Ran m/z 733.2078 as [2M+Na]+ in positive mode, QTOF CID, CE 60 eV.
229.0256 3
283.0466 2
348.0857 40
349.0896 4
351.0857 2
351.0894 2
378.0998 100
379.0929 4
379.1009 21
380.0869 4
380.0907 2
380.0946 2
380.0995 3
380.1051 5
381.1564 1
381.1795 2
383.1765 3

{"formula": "C16H21NO6S", "precursor_ion": "C32H42N2NaO12S2+"}
